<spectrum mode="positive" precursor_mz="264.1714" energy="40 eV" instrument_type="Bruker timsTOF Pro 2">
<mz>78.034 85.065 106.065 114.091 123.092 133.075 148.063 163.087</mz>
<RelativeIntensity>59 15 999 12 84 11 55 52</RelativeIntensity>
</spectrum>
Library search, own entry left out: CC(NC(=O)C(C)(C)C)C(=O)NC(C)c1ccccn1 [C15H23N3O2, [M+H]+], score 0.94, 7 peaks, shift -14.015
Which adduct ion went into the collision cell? [M+H]+
Predicted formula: C14H21N3O2
RDBE: 6
Substructures: amide, pyridine
SMILES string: CC(NC(=O)CNC(=O)C(C)(C)C)c1ccccn1
